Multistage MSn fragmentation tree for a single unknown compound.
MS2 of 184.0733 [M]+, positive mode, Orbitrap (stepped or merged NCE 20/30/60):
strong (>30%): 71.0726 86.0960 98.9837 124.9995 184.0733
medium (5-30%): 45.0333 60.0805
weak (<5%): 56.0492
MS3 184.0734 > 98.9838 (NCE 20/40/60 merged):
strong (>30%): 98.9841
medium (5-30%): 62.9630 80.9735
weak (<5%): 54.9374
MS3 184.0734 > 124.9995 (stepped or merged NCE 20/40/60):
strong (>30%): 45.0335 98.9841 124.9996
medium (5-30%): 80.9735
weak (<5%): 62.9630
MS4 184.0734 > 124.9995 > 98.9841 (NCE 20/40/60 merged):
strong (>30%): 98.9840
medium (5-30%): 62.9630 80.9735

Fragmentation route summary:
C5H15NO4P+ -(C5H11N)-> H4O4P+
C5H15NO4P+ -(C3H9N)-> C2H6O4P+ -(C2H2)-> H4O4P+
{"formula": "C5H15NO4P+", "class": "Organonitrogen compounds", "smiles": "C[N+](C)(C)CCOP(=O)(O)O", "name": "phosphocholine", "main_genus": "Homo"}
